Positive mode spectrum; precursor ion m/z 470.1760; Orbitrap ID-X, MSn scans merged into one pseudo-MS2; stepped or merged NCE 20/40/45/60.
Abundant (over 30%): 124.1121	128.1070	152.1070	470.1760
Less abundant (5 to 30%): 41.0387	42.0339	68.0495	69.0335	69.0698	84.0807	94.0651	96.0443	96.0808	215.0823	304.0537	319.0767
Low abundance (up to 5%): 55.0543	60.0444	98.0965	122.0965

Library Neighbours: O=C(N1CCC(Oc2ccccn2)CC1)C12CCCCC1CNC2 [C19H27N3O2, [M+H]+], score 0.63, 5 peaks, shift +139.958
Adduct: [M+H]+
Formula: C24H25ClFN5O2
Fragments: 319.0767 C15H13ClFN4O+, 152.1070 C9H14NO+, 124.1121 C8H14N+, 84.0807 C5H10N+, 69.0335 C4H5O+
Diagnostic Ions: 84.0807 = tetrahydropyridinium (piperidine type)
Groups: amide; methoxy; tertiary amine; aniline nitrogen; benzene ring; piperidine; pyrimidine
Smiles: COc1cc2ncnc(Nc3ccc(F)c(Cl)c3)c2cc1NC(=O)C=CCN1CCCCC1
Name: Dacomitinib
